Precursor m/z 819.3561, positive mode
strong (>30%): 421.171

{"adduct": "[2M+Na]+", "neutral_mass": "398.1817", "formula": "C20H25F3N2O3", "instrument": "Bruker timsTOF Pro 2", "collision_energy": "60 eV", "ccs": "268.8"}
